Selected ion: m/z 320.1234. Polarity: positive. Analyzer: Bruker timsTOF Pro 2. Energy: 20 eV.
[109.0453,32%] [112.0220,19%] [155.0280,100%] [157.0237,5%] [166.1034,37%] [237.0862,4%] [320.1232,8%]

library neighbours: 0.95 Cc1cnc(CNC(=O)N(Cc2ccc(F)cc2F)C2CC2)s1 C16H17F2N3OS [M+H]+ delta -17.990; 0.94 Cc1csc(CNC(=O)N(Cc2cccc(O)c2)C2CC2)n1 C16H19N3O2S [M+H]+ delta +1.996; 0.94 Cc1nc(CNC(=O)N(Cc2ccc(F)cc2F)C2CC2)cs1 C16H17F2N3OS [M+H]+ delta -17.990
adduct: [M+H]+
formula: C16H18FN3OS
precursor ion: C16H19FN3OS+
diagnostic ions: 109.0453 = fluorobenzyl
groups: urea; benzene ring; thiazole; aryl fluoride
smiles: Cc1csc(CNC(=O)N(Cc2ccc(F)cc2)C2CC2)n1
